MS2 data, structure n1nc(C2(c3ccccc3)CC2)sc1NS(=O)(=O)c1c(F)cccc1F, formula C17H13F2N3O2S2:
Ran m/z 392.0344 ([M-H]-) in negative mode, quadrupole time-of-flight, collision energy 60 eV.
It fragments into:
DOMINANT: 216.989,166.000,153.027,133.021,113.018,93.015
INTERMEDIATE: 145.994,144.987,129.015,117.976,103.969,74.004
MINOR: 164.991,135.036,119.990,102.021
Collision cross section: 187.3
